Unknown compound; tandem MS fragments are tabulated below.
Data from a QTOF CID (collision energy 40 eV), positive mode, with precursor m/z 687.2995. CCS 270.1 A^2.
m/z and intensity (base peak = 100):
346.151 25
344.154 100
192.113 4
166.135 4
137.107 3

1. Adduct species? [2M+H]+
2. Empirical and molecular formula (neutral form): C19H22ClN3O
3. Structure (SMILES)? Cc1cc(C2CCCN(C(=O)C3CC3c3cccc(Cl)c3)C2)n[nH]1
4. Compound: 1-[2-(3-chlorophenyl)cyclopropanecarbonyl]-3-(5-methyl-1H-pyrazol-3-yl)piperidine
